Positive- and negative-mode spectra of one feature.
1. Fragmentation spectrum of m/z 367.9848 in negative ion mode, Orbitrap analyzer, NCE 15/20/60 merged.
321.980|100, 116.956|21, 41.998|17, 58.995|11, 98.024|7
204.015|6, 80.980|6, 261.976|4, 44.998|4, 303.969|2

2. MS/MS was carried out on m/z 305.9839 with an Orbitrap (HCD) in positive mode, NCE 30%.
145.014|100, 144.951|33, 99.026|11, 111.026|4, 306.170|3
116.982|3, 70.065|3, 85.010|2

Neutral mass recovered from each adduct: 322.9866 from 367.9848 as [M+HCOO]-, 322.9872 from 305.9839 as [M+H-H2O]+.
Formula	C11H14ClNO2S3
Fragments	from the [M+HCOO]- precursor, 321.980 C11H13ClNO2S3-; 116.956 C4H2ClS-; 98.024 C4H4NO2-; 58.995 C2H3S-; 41.998 CNO-
Smiles	O=C(NCC1(O)CSCCSC1)c1ccc(Cl)s1
